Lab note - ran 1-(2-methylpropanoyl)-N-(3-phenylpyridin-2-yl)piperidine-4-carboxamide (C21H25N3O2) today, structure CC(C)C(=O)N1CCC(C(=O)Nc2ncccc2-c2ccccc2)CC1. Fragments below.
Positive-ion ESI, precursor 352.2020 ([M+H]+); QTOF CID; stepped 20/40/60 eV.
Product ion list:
strong (>30%): 112.0762 171.0923 352.2029
medium (5-30%): 84.0808 154.0657
